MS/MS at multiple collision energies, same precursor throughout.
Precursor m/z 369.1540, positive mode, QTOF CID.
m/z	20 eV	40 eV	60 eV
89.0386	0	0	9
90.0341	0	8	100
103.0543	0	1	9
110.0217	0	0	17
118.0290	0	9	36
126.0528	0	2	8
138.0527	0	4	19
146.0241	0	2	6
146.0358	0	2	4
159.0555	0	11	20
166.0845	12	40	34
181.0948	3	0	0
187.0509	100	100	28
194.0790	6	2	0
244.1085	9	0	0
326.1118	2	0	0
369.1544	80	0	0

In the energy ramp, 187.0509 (C10H7N2O2+) starts as the base peak and 90.0341 (C6H4N+) ends as it.
Adduct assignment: [M+H]+
Which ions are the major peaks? 187.0509 C10H7N2O2+; 166.0845 C7H11F3N+; 159.0555 C9H7N2O+; 138.0527 C5H7F3N+; 118.0290 C7H4NO+; 110.0217 C3H3F3N+; 90.0341 C6H4N+
Identify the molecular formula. C17H19F3N4O2
Structure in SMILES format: c1(-c2nnc(C)o2)ccc(C(=O)N2CCCN(CC(F)(F)F)CC2)cc1
Q: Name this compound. 1-[4-(5-methyl-1,3,4-oxadiazol-2-yl)benzoyl]-4-(2,2,2-trifluoroethyl)-1,4-diazepane
